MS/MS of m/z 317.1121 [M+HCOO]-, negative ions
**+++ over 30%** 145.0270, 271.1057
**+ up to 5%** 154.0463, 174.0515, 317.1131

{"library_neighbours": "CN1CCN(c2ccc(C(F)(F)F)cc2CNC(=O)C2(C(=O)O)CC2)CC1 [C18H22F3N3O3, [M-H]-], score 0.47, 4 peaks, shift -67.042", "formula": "C13H15F3N2O", "name": "3-(cyclopropylmethyl)-1-{[4-(trifluoromethyl)phenyl]methyl}urea", "smiles": "O=C(NCc1ccc(C(F)(F)F)cc1)NCC1CC1", "instrument": "Bruker timsTOF Pro 2", "collision_energy": "20/40/60 eV combined", "ccs": "172.9"}
